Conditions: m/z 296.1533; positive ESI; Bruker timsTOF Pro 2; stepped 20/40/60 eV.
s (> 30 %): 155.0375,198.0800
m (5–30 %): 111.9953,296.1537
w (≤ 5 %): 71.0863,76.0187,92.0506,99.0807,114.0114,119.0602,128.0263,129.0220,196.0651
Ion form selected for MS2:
[M+H]+
neutral_monoisotopic_mass:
295.1451
Which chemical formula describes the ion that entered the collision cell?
C15H23ClN3O+
What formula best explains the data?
C15H22ClN3O
In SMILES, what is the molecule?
c1ccnc(N2CCN(C(=O)CC(C)CC)CC2)c1Cl
Molecule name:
1-[4-(3-chloropyridin-2-yl)piperazin-1-yl]-3-methylpentan-1-one
